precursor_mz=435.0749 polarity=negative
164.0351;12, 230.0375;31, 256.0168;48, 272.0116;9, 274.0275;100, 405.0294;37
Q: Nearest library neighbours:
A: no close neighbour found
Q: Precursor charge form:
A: [M-H]-
Q: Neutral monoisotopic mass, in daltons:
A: 436.0826
Q: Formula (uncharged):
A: C23H17ClN2O5
Q: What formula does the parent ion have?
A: C23H16ClN2O5-
Q: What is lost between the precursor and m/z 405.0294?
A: C2H6
Q: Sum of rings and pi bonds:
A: 16
Q: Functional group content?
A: amide; imide; methoxy; benzene ring; aryl chloride
Q: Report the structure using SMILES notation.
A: COc1ccc(OC)c(NC(=O)c2ccc3c(c2)C(=O)N(c2ccc(Cl)cc2)C3=O)c1
Q: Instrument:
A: Orbitrap ID-X
Q: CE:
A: NCE 45%
